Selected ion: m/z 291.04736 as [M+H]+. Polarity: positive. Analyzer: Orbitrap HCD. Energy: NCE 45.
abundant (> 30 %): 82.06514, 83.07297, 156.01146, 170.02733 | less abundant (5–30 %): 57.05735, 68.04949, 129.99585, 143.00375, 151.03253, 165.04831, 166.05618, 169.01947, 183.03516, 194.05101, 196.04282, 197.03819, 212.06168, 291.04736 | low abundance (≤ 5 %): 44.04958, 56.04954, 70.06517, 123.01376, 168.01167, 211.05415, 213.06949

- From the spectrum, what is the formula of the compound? C10H14N2O4S2
- Please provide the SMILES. C1CC(c2ncc(C(=O)O)s2)CCN1S(C)(=O)=O
